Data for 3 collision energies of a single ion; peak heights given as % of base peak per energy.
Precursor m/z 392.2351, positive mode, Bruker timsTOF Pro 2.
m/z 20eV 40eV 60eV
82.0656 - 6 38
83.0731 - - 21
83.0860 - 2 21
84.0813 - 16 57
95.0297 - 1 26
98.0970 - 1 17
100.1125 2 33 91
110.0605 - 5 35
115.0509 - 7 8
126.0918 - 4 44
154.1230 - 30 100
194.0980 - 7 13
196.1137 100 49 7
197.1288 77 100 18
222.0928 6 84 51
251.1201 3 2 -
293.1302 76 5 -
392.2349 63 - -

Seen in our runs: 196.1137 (C11H15FNO+) tops the low-energy scan, 154.1230 (C9H16NO+) tops the high-energy scan.
1. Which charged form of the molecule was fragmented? [M+H]+
2. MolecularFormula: C21H30FN3O3
3. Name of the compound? 2-[(4-fluorophenoxy)methyl]-N-[3-(2-methylpiperidin-1-yl)-3-oxopropyl]pyrrolidine-1-carboxamide
4. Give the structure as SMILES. CC1CCCCN1C(=O)CCNC(=O)N1CCCC1COc1ccc(F)cc1
